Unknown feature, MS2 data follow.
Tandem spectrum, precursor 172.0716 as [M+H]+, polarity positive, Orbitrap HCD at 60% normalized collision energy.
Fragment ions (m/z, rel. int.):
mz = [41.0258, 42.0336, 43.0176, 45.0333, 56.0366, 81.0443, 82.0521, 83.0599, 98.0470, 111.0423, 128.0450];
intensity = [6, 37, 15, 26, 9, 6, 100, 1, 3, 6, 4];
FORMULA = C6H9N3O3
SMILES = n1cc([N+](=O)[O-])n(CCO)c1C
NAME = metronidazole
